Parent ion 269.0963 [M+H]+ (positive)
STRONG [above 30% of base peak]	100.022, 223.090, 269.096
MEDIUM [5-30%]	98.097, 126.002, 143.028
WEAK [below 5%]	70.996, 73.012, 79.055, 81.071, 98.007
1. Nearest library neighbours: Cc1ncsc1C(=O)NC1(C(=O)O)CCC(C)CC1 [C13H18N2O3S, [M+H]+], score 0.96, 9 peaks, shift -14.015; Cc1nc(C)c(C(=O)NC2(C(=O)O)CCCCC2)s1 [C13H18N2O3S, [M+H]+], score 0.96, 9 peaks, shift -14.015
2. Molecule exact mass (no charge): 268.0882
3. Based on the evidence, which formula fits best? C12H16N2O3S
4. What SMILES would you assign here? Cc1ncsc1C(=O)NC1(C(=O)O)CCCCC1
5. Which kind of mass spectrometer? Bruker timsTOF Pro 2
6. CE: stepped 20/40/60 eV
7. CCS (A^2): 164.1
